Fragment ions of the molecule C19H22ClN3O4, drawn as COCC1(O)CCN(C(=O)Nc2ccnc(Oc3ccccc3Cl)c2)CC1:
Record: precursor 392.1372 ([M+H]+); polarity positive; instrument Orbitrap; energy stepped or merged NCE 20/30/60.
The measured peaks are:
96.0805:16[C6H10N+] 128.1069:12[C7H14NO+] 137.0343:24[C6H5N2O2+] 146.1174:29[C7H16NO2+] 149.0232:2 149.0417:4 211.0502:30[C12H7N2O2+] 212.0579:5 247.0272:100[C12H8ClN2O2+] 392.1380:10[C19H23ClN3O4+]
